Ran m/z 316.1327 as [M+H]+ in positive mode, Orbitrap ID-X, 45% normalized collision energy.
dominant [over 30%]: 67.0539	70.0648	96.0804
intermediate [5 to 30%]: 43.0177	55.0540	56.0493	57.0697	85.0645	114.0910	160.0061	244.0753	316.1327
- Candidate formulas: C11H15F2N7O2 (-0.3 ppm), C13H21N3O4S (+0.5 ppm), C12H23ClFNO5 (+1.7 ppm), C16H17F4NO (+2.5 ppm), C15H23Cl2N3 (-4.7 ppm); 22 CHNOPSFCl formulas within 5 ppm
- Based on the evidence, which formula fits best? C13H21N3O4S
- Formula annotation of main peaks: 96.0804 C6H10N+; 70.0648 C4H8N+; 67.0539 C5H7+
- Title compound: 3,5-Dimethyl-N-[1-(oxan-4-yl)azetidin-3-yl]-1,2-oxazole-4-sulfonamide
- Enter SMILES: Cc1noc(C)c1S(=O)(=O)NC1CN(C2CCOCC2)C1
